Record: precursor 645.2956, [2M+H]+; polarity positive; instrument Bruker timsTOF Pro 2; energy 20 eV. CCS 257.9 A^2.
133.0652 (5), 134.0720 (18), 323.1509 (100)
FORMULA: C18H18N4O2
PRECURSOR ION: C36H37N8O4+
FRAGMENTS: 323.1509 C18H19N4O2+; 134.0720 C7H8N3+; 133.0652 C9H9O+
SMILES: Cc1cccc(C)c1C(=O)NCC(=O)Nc1ccc2c[nH]nc2c1
